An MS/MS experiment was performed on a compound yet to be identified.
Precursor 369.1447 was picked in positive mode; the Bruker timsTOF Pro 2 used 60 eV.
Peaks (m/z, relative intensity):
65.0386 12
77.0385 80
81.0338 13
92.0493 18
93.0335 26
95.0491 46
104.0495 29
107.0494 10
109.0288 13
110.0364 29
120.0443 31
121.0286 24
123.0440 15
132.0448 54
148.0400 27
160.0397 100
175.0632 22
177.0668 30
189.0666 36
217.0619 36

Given [M+H]+, one obtains M = 369.1447 - 1.0073 = 368.1374 Da.
Accurate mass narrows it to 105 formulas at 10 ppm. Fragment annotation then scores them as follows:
C20H20N2O5 +0.5 ppm, 100%
C13H20N8O3S -1.3 ppm, 100%
C17H21FN2O6 -2.6 ppm, 100%
C21H16N6O -3.1 ppm, 100%
C20H20N2O5 and C21H16N6O tie on the fragments. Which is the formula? C20H20N2O5 (+0.5 ppm, RDBE 12).
Diagnostic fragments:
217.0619 C11H9N2O3+, loss of C9H12O2
189.0666 C10H9N2O2+, loss of C10H12O3
160.0397 C9H6NO2+, loss of C11H15NO3
132.0448 C8H6NO+, loss of C12H15NO4
120.0443 C7H6NO+, loss of C13H15NO4
95.0491 C6H7O+, loss of C14H14N2O4
77.0385 C6H5+, loss of C14H16N2O5; phenyl
What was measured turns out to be CCCOc1ccccc1OCC(=O)Nc1ccc2c(c1)C(=O)N(C)C2=O, i.e. C20H20N2O5.
